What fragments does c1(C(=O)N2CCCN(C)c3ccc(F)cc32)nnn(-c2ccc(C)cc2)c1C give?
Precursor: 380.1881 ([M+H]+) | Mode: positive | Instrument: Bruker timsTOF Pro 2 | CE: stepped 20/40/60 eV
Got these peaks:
s (above 30% of base peak): 91.0553; 132.0817; 144.0817; 288.1169; 317.1535; 332.1768; 380.1894
m (5-30%): 151.0675; 172.0770; 174.0927; 245.1088; 276.1345; 289.1311; 302.1308; 304.1507; 352.1830
Collision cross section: 191.6
